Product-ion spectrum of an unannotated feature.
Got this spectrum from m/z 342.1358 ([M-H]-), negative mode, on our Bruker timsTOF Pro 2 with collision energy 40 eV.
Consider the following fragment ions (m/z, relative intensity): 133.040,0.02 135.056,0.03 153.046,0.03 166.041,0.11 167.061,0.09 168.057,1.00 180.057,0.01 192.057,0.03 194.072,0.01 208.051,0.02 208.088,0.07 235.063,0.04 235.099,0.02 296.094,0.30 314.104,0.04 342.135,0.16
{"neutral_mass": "343.1433", "precursor_ion": "C20H16N5O-", "formula": "C20H17N5O", "rdbe": "15", "smiles": "N#Cc1cnc2ccccc2c1NC1CCN(C(=O)c2ccccn2)C1"}
